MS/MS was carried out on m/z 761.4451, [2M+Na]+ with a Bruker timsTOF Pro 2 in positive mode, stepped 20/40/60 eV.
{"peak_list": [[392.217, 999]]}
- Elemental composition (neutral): C19H27N7O
